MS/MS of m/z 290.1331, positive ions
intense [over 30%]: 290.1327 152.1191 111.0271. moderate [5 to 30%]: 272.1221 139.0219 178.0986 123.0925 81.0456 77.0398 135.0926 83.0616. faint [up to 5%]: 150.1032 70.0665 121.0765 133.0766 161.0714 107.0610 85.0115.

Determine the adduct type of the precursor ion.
[M+H]+
Neutral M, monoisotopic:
289.1249
Give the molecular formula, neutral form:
C15H19N3OS
Main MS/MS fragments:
272.1221 C15H18N3S+, 152.1191 C8H14N3+, 111.0271 C6H7S+
In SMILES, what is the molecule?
O=C(C(C)c1cccs1)N1CCCC(c2ccn[nH]2)C1
Instrument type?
Bruker timsTOF Pro 2
Energy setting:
20/40/60 eV combined
Collision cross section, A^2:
161.2
